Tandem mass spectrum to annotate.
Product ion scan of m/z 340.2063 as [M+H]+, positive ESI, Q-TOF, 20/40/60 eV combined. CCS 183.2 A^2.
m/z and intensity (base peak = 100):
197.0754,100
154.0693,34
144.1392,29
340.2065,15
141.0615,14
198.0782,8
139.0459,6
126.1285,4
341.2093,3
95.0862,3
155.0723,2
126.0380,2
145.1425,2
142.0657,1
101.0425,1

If [M+H]+ is correct, the neutral compound is 340.2063 - 1.0073 = 339.1990 Da.
10 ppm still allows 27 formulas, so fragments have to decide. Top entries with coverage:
C17H29N3O2S +2.9 ppm, 92%
C16H31ClFNO3 +4.1 ppm, 63%
C15H31FNO4P +4.6 ppm, 66%
C10H26FN9OS +7.4 ppm, 46%
The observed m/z 154.0693 matches C8H12NS+, which is contained in C17H29N3O2S and absent from C15H31FNO4P.
Fragments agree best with C17H29N3O2S, which has 5 rings plus double bonds and a +2.9 ppm error.
Fragment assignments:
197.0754 C9H13N2OS+, loss of C8H17NO
154.0693 C8H12NS+, loss of C9H18N2O2
144.1392 C8H18NO+, loss of C9H12N2OS
141.0615 C7H11NS+, loss of C10H19N2O2
139.0459 C7H9NS+, loss of C10H21N2O2
Putative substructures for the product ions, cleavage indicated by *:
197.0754 *C(=O)NCCc1nc(CC)c(C)s1
154.0693 *CCc1nc(CC)c(C)s1
144.1392 *N(C)CC1CCCCC1O
141.0615 *Cc1nc(CC)c(C)s1
Compound: C1CCCC(O)C1CN(C)C(=O)NCCc1nc(CC)c(C)s1; Formula: C17H29N3O2S
